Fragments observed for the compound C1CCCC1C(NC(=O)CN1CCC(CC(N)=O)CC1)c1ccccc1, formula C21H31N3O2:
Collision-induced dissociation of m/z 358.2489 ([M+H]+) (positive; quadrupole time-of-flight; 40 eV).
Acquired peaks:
81.0709 9 C6H9+
91.0551 76 C7H7+
96.0815 2 C6H10N+
110.0972 4 C7H12N+
112.0765 22 C6H10NO+
117.0708 8 C9H9+
126.0920 5 C7H12NO+
138.0922 5 C8H12NO+
139.0878 10 C7H11N2O+
155.1185 100 C8H15N2O+
159.1174 7 C12H15+
183.1138 8 C9H15N2O2+
200.1396 3 C9H18N3O2+
CCS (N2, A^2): 198.9
